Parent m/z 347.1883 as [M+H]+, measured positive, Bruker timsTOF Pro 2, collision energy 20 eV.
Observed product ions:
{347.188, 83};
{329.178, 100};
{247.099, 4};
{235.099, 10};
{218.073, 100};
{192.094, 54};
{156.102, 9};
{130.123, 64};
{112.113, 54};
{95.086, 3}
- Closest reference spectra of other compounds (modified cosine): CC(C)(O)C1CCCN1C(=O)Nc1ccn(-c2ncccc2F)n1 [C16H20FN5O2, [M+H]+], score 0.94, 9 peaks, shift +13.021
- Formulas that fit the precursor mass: C18H23FN4O2 (+1.5 ppm), C15H24F2N4O3 (-1.8 ppm), C21H22N4O (+4.8 ppm), C20H26O5 (+8.7 ppm); 45 CHNOPSFCl formulas within 10 ppm
- Predicted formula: C18H23FN4O2
- Annotate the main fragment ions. 329.178 C18H22FN4O+, 218.073 C11H9FN3O+, 192.094 C10H11FN3+, 130.123 C7H16NO+, 112.113 C7H14N+
- Losses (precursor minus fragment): H2O (water) to 329.178
- Assigned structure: Cc1cc(NC(=O)N2CCCC2C(C)(C)O)nn1-c1cccc(F)c1
- Putative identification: N-[1-(3-fluorophenyl)-5-methyl-1H-pyrazol-3-yl]-2-(2-hydroxypropan-2-yl)pyrrolidine-1-carboxamide
